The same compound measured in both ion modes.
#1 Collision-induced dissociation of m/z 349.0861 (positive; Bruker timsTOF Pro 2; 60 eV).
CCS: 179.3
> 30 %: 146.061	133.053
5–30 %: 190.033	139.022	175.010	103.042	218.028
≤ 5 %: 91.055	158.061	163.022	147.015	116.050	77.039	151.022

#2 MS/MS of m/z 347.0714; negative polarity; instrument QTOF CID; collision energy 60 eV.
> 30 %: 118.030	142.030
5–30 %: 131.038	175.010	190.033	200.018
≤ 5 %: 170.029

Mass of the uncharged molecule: 348.0788 from 349.0861 as [M+H]+, 348.0787 from 347.0714 as [M-H]-.
1. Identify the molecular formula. C16H16N2O5S
2. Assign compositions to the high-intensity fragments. from the [M+H]+ precursor, 218.028 C11H8NO2S+; 190.033 C10H8NOS+; 175.010 C9H5NOS+; 147.015 C8H5NS+; 91.055 C7H7+
3. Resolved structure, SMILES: COc1ccc(-c2nc(C(=O)N3CCOCC3C(=O)O)cs2)cc1
